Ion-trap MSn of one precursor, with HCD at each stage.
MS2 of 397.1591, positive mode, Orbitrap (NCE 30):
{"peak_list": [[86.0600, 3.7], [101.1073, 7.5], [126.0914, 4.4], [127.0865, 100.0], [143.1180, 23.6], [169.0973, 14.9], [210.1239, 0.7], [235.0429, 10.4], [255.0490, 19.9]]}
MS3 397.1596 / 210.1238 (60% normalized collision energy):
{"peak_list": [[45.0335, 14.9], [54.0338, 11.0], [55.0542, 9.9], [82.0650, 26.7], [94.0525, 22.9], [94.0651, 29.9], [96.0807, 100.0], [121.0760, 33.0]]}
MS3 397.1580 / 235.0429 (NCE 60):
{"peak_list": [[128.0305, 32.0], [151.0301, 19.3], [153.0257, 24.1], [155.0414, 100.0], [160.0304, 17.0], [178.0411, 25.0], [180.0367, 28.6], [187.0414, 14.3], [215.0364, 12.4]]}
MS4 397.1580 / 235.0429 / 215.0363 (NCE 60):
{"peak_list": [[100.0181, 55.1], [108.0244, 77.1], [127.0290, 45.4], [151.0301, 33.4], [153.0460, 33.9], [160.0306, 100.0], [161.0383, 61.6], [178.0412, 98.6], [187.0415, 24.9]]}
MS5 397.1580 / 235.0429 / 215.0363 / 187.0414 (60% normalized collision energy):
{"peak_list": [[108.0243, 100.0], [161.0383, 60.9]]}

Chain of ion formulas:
C17H20F3N6O2+, minus C7H15FN2O gives C10H5F2N4O+, minus FH gives C10H4FN4O+, minus CO gives C9H4FN4+
{"adduct": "[M+H]+", "formula": "C17H19F3N6O2", "smiles": "CC(=O)N1CCN(C(=O)Nc2ccn(-c3ncccc3C(F)(F)F)n2)C(C)C1"}
